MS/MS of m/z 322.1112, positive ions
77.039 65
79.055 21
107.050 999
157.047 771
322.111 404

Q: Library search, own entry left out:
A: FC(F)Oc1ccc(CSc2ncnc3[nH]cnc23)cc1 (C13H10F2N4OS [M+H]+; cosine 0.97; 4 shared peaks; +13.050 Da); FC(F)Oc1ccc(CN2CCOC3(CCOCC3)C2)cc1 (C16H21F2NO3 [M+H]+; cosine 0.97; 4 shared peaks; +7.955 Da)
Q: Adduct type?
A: [M+H]+
Q: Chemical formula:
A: C14H13F2N5O2
Q: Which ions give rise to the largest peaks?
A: 157.047 C8H7F2O+, 77.039 C6H5+
Q: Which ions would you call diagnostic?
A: 77.039 = phenyl
Q: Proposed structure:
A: CN(Cc1ccc(OC(F)F)cc1)c1nc(=O)c2cn[nH]c2[nH]1
Q: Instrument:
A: Bruker timsTOF Pro 2
Q: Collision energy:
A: stepped 20/40/60 eV
Q: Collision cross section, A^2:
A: 172.9
